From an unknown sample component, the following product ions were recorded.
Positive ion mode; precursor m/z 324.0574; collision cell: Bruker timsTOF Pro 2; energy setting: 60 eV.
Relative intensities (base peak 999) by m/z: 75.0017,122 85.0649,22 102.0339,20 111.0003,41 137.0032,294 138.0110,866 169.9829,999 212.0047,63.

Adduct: [M+H]+
Neutral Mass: 323.0495
Precursor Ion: C14H15ClN3O2S+
Formula: C14H14ClN3O2S
Smiles: O=C(Nc1nc(-c2cccc(Cl)c2)ns1)C1CCOCC1
Name: N-[3-(3-chlorophenyl)-1,2,4-thiadiazol-5-yl]oxane-4-carboxamide
